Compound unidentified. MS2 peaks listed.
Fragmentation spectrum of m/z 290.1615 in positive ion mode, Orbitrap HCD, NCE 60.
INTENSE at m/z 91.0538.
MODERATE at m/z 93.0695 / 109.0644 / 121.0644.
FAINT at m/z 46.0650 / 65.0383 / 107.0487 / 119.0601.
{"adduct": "[M+H]+", "neutral_mass": "289.1539", "precursor_ion": "C14H20N5O2+", "formula": "C14H19N5O2", "rdbe": "8", "smiles": "COc1ccccc1Cn1cc(CNC(=O)N(C)C)nn1"}
